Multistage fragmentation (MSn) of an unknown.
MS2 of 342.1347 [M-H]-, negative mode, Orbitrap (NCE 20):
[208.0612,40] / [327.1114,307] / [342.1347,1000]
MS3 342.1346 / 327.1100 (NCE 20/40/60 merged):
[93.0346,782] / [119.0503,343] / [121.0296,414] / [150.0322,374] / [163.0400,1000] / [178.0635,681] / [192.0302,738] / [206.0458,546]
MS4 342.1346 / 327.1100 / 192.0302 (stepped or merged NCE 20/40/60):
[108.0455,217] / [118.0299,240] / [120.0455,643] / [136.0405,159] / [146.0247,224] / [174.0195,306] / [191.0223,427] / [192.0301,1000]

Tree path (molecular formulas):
C19H20NO5-, minus CH3 gives C18H17NO5-
formula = C19H21NO5
name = N-Trans-Sinapoyltyramine
smiles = COc1cc(C=CC(=O)NCCc2ccc(O)cc2)cc(OC)c1O
